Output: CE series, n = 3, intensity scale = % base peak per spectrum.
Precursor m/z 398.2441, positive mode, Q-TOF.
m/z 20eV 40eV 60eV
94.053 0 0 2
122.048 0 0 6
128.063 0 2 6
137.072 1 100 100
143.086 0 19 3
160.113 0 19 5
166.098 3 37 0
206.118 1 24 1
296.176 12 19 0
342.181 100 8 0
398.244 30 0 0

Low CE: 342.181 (C19H24N3O3+) most intense. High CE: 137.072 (C7H9N2O+) most intense.
Q: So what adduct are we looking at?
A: [M+H]+
Q: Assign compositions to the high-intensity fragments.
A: 342.181 C19H24N3O3+; 296.176 C18H22N3O+; 206.118 C12H16NO2+; 166.098 C8H12N3O+; 160.113 C11H14N+; 143.086 C11H11+; 137.072 C7H9N2O+
Q: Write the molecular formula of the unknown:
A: C23H31N3O3
Q: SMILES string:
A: CC(C)c1cc(C(=O)N2CCC(C(=O)O)(c3ccccc3)CC2)nn1C(C)(C)C
Q: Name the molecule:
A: 1-[1-tert-butyl-5-(propan-2-yl)-1H-pyrazole-3-carbonyl]-4-phenylpiperidine-4-carboxylic acid
